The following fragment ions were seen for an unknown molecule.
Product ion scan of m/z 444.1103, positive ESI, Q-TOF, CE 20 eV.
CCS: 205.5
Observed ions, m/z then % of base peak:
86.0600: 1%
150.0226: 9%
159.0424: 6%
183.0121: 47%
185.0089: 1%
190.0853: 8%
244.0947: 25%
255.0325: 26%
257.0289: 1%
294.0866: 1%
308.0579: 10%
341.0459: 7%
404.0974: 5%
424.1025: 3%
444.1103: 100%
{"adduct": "[M+H]+", "neutral_mass": "443.1014", "precursor_ion": "C20H21F3NO5S+", "fragments": "424.1025 C20H20F2NO5S+; 404.0974 C20H19FNO5S+; 255.0325 C11H11O5S+; 244.0947 C12H13F3NO+; 159.0424 C8H6F3+; 150.0226 C4H8NO3S+", "neutral_losses": "FH (hydrogen fluoride) to 424.1025", "formula": "C20H20F3NO5S", "rdbe": "10", "groups": "amide, sulfone, benzene ring, trifluoromethyl", "smiles": "CN(Cc1ccc(C(F)(F)F)cc1)C(=O)CCS(=O)(=O)c1ccc2c(c1)OCCO2", "name": "3-(2,3-dihydro-1,4-benzodioxine-6-sulfonyl)-N-methyl-N-{[4-(trifluoromethyl)phenyl]methyl}propanamide"}
